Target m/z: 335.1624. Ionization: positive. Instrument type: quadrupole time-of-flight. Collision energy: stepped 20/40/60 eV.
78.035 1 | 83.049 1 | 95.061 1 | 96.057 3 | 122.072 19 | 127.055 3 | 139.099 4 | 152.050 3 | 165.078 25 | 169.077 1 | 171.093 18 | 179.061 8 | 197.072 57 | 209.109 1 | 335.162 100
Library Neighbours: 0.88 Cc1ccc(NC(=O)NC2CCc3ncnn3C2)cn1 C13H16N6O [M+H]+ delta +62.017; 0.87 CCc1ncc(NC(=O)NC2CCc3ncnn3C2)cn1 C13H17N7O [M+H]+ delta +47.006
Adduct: [M+H]+
Neutral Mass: 334.1542
Candidate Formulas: C15H27FN2OS2 (+0.7 ppm), C20H21F3O (+2.0 ppm), C18H18N6O (+2.7 ppm); 49 CHNOPSFCl formulas within 10 ppm
Formula: C18H18N6O
Fragments: 197.072 C12H9N2O+, 179.061 C12H7N2+, 171.093 C11H11N2+, 165.078 C7H9N4O+, 122.072 C6H8N3+
Smiles: C1C(NC(=O)Nc2ccccc2-c2ccncc2)CCc2ncnn21
